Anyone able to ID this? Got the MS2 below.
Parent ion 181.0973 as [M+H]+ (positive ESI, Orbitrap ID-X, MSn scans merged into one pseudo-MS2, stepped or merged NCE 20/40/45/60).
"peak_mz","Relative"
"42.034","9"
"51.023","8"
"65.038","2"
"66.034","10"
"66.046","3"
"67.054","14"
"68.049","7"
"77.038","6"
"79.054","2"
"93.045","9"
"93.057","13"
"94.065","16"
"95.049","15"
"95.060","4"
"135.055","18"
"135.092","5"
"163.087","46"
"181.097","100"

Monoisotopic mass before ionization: 180.0899. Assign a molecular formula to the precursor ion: C9H13N2O2+. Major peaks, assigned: 163.087 C9H11N2O+; 135.092 C8H11N2+; 135.055 C7H7N2O+; 93.057 C6H7N+; 93.045 C5H5N2+. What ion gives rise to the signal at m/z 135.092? C8H11N2+. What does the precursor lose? H2O (water) to 163.087, CH2O2 (formic acid (or H2O + CO)) to 135.092. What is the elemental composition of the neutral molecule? C9H12N2O2. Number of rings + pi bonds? 5. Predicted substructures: carboxylic acid; pyrazole. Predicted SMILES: Cn1nc(C(=O)O)c2c1CCCC2. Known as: 1-METHYL-4,5,6,7-TETRAHYDRO-1H-INDAZOLE-3-CARBOXYLIC ACID.
